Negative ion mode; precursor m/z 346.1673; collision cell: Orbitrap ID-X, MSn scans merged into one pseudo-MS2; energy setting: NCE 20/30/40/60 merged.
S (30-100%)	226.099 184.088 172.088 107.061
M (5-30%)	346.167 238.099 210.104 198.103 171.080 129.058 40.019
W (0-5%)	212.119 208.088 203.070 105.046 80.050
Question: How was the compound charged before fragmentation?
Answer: [M-H]-
Question: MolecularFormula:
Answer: C20H21N5O
Question: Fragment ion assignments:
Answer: 226.099 C13H12N3O-, 172.088 C10H10N3-, 107.061 C6H7N2-
Question: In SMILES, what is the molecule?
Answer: N(C(=O)C1CCc2nnc(-c3cccc(C)c3)n2C1)c1cc(C)ccn1
